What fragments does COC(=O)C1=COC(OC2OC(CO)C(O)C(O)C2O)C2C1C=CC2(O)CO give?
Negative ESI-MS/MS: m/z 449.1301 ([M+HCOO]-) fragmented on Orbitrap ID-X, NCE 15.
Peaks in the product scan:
peak  Product m/z  I %  assignment
1  44.9980  5  CHO2-
2  127.0402  3  C6H7O3-
3  179.0560  2  C6H11O6-
4  223.0606  4  C11H11O5-
5  241.0709  100  C11H13O6-
6  403.1228  32  C17H23O11-
7  449.1284  4
